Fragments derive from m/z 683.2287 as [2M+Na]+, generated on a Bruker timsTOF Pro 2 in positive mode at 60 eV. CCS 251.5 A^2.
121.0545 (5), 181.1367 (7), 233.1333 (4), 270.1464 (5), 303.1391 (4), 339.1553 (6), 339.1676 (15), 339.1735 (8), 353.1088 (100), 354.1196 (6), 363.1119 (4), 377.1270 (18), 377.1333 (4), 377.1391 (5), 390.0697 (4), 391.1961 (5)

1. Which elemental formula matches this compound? C15H17F3N2O3
2. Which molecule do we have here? (3S,4S)-1-(3-methoxy-4-methylbenzoyl)-4-(trifluoromethyl)pyrrolidine-3-carboxamide
3. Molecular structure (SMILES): COc1cc(C(=O)N2CC(C(N)=O)C(C(F)(F)F)C2)ccc1C
